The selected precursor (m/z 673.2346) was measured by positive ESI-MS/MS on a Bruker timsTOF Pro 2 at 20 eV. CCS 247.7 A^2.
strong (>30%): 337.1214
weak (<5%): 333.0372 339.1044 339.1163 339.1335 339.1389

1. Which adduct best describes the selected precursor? [2M+H]+
2. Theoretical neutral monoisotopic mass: 336.1144
3. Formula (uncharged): C16H20N2O4S
4. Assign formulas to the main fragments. 337.1214 C16H21N2O4S+
5. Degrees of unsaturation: 8
